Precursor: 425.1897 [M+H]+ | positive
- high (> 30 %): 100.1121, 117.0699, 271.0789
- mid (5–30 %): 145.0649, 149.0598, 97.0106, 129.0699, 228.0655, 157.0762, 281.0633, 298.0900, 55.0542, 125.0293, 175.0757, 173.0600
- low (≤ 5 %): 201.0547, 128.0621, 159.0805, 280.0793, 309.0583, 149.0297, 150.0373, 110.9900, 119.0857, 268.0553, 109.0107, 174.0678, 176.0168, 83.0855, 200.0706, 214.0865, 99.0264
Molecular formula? C24H28N2O3S. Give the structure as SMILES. Cc1cc(C)c2c(=O)cc(C(=O)NCC(c3cccs3)N3CCCCCC3)oc2c1. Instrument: Orbitrap ID-X. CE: NCE 60%.
